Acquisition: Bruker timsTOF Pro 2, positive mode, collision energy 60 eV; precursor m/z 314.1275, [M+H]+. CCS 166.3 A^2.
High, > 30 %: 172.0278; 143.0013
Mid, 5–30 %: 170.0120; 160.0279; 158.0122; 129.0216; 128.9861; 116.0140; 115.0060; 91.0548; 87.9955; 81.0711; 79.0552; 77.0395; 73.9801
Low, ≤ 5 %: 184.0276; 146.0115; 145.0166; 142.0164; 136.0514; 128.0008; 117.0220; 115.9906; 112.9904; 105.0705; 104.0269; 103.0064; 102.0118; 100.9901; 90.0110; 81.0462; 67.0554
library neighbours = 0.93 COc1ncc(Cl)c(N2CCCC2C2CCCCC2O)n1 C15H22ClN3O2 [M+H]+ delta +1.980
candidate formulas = C10H21F2N5S2 (-1.3 ppm), C9H17F2N5O5 (+1.4 ppm), C14H20ClN3O3 (+2.9 ppm), C18H20NO2P (-9.4 ppm); 38 CHNOPSFCl formulas within 10 ppm
formula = C14H20ClN3O3
precursor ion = C14H21ClN3O3+
fragments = 172.0278 C6H7ClN3O+; 160.0279 C5H7ClN3O+; 143.0013 C5H4ClN2O+; 79.0552 C6H7+; 77.0395 C6H5+
groups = alcohol, methoxy, pyrrolidine, pyrimidine, aryl chloride
name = 3-[1-(5-chloro-2-methoxypyrimidin-4-yl)pyrrolidin-2-yl]oxan-4-ol
smiles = n1c(OC)ncc(Cl)c1N1CCCC1C1COCCC1O
